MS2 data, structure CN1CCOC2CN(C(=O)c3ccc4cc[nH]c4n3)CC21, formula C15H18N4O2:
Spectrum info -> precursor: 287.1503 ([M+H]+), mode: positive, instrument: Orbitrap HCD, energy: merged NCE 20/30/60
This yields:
58.0650 4 C3H8N+
76.0756 5 C3H10NO+
91.0539 2 C7H7+
117.0446 12 C7H5N2+
126.0912 5 C7H12NO+
131.0854 3
135.0551 100 C7H7N2O+
145.0397 13 C8H5N2O+
163.0501 63
174.0914 3
212.0819 7 C12H10N3O+
287.1502 42 C15H19N4O2+
